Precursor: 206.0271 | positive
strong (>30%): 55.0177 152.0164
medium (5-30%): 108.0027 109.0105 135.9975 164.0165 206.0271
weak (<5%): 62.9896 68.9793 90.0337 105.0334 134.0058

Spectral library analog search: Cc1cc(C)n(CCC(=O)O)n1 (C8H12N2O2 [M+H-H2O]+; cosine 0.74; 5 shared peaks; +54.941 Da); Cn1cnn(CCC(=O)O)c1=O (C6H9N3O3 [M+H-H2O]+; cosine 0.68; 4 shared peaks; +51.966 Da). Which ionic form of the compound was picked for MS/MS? [M+H-H2O]+. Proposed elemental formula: C10H9NO3S. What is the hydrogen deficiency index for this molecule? 7. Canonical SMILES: O=C(O)CCn1sc2ccccc2c1=O. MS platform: Orbitrap ID-X, MSn scans merged into one pseudo-MS2. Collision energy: NCE 20/30/40/60 merged.
